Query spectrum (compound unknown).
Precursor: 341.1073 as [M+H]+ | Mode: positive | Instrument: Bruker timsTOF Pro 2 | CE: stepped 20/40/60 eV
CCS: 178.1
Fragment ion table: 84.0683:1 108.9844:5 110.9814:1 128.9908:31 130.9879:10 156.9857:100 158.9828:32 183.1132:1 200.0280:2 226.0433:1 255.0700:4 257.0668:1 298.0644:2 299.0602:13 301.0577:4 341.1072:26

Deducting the [M+H]+ adduct from the precursor gives 341.1073 - 1.0073 = 340.1000 Da.
90 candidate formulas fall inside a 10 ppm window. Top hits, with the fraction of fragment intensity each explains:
C12H19F2N2O5P +0.2 ppm, 97%
C11H15F3N4O5 +1.7 ppm, 94%
C16H18ClFN2O3 +3.0 ppm, 97%
C15H18FN2O4P +3.5 ppm, 98%
Coverage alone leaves C16H18ClFN2O3 and C15H18FN2O4P tied. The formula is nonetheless C16H18ClFN2O3 (+3.0 ppm, RDBE 8).
Main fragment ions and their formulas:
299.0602 C13H13ClFN2O3+, loss of C3H6
255.0700 C12H13ClFN2O+, loss of C4H6O2
156.9857 C7H3ClFO+, loss of C9H16N2O2
128.9908 C6H3ClF+, loss of C10H16N2O3
108.9844 C6H2Cl+, loss of C10H17FN2O3
Substructures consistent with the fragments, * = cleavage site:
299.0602 *OC(=O)C(*)N1CCN(C(=O)c2ccc(F)cc2Cl)CC1
255.0700 *C(*)N1CCN(C(=O)c2ccc(F)cc2Cl)CC1
156.9857 *C(=O)c1ccc(F)cc1Cl
128.9908 *c1ccc(F)cc1Cl
Taken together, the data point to CC1CC(N2CCN(C(=O)c3ccc(F)cc3Cl)CC2)C(=O)O1 (C16H18ClFN2O3).
